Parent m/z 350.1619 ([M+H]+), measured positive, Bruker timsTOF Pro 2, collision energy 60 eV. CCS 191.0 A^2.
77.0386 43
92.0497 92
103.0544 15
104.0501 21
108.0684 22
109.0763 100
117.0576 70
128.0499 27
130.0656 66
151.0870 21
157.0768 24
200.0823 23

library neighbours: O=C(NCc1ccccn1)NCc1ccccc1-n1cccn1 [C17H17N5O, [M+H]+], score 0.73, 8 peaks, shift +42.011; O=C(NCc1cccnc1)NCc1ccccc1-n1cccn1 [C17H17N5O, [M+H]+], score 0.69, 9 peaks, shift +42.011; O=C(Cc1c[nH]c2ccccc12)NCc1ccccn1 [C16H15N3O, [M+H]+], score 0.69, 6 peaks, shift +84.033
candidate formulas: C13H25Cl2N7 (-0.6 ppm), C19H19N5O2 (+2.1 ppm), C16H25F2NO3S (+6.6 ppm); 55 CHNOPSFCl formulas within 10 ppm
formula: C19H19N5O2
fragments: 200.0823 C11H10N3O+; 157.0768 C10H9N2+; 128.0499 C9H6N+; 117.0576 C8H7N+; 109.0763 C6H9N2+; 108.0684 C6H8N2+; 92.0497 C6H6N+; 77.0386 C6H5+
diagnostic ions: 77.0386 = phenyl
rdbe: 13
smiles: CC(=O)Nc1ccc(NC(=O)Nc2nn(-c3ccccc3)cc2C)cc1
